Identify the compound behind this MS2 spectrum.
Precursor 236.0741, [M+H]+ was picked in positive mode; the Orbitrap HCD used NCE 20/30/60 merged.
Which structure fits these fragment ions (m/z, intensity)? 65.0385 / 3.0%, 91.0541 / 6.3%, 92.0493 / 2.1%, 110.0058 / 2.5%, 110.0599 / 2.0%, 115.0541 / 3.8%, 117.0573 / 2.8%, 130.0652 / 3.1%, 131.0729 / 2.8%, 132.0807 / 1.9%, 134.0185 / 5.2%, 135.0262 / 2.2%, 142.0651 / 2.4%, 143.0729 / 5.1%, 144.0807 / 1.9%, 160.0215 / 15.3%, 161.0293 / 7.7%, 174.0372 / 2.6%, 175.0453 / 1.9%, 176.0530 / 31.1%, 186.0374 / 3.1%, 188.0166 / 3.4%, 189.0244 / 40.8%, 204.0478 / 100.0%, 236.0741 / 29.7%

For [M+H]+ the neutral molecule weighs 236.0741 - 1.0073 = 235.0668.
Candidates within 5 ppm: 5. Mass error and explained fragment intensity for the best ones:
C6H12F3NO5 +0.3 ppm, 79%
C12H13NO2S +0.5 ppm, 100%
C7H14ClN5S +4.2 ppm, 23%
With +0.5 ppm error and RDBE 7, C12H13NO2S fits the fragments better than the alternatives.
Subformula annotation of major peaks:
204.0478 C11H10NOS+, loss of methanol (CH4O)
189.0244 C10H7NOS+, loss of C2H7O
188.0166 C10H6NOS+, loss of C2H8O
186.0374 C11H8NS+, loss of CH6O2
176.0530 C10H10NS+, loss of C2H4O2
161.0293 C9H7NS+, loss of C3H7O2
160.0215 C9H6NS+, loss of C3H8O2
65.0385 C5H5+, loss of C7H9NO2S
Rough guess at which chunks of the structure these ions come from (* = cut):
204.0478 *C(=O)c1sccc1-n1c(C)ccc1C
176.0530 *c1sccc1-n1c(C)ccc1C
It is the C12H13NO2S compound drawn as COC(=O)c1sccc1-n1c(C)ccc1C.
